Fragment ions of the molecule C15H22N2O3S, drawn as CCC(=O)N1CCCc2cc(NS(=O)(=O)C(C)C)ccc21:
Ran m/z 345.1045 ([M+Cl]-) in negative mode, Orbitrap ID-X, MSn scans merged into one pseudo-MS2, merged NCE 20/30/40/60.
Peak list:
202.1111	100	C12H14N2O-
203.1189	57	C12H15N2O-
309.1278	56	C15H21N2O3S-
173.0719	34	C10H9N2O-
201.1032	5	C12H13N2O-
130.0662	5	C9H8N-
41.9984	3	CNO-
72.0454	3	C3H6NO-
266.0728	3	C12H14N2O3S-
146.0485	2
145.0771	2	C9H9N2-
